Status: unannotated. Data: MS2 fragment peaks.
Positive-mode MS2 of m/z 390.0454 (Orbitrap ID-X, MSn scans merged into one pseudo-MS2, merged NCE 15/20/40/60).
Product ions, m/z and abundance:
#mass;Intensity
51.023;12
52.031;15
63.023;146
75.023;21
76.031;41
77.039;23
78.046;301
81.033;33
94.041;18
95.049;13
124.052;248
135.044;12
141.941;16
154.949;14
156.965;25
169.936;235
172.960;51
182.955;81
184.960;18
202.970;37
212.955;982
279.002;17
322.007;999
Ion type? [M+H]+. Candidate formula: C17H16BrN3O3. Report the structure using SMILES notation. n1cccn1C(CNC(=O)c1cc(OC)ccc1Br)c1ccco1.
